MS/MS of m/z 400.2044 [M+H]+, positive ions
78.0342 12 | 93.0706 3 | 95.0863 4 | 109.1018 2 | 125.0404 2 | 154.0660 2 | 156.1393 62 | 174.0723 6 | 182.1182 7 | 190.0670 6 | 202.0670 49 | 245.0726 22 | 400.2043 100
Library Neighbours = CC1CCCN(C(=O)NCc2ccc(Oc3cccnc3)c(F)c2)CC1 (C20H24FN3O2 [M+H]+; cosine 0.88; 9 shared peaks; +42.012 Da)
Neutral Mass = 399.1958
Candidate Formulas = C13H29N5O9 (+1.5 ppm), C22H26FN3O3 (+3.3 ppm), C18H32ClF2NO4 (-4.2 ppm), C15H31F2N5OS2 (+8.3 ppm); 78 CHNOPSFCl formulas within 10 ppm
Formula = C22H26FN3O3
Precursor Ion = C22H27FN3O3+
Fragments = 245.0726 C13H10FN2O2+, 202.0670 C12H9FNO+, 156.1393 C9H18NO+
Smiles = O=C(NCc1ccc(Oc2cccnc2)c(F)c1)N1CCC(C2CCOCC2)C1
Instrument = Bruker timsTOF Pro 2
Collision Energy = 20/40/60 eV combined
Ccs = 186.6
